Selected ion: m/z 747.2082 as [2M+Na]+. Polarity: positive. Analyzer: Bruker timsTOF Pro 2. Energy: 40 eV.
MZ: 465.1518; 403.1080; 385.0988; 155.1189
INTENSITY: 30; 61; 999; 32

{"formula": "C18H19FN2O3S", "smiles": "O=C(Nc1ccc(S(=O)(=O)NC2CCCC2)cc1)c1ccccc1F"}
